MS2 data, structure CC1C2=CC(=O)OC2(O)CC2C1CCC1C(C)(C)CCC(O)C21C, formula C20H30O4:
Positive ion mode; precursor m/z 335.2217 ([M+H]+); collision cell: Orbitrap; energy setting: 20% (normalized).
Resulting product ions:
123.117: 0.05 C9H15+, 161.060: 0.11 C10H9O2+, 175.076: 0.07 C11H11O2+, 177.091: 0.11 C11H13O2+, 179.070: 0.05 C10H11O3+, 189.091: 0.11 C12H13O2+, 253.196: 0.04 C19H25+, 271.206: 0.10 C19H27O+, 281.191: 0.07 C20H25O+, 299.201: 1.00 C20H27O2+, 317.212: 0.39 C20H29O3+, 335.219: 0.06
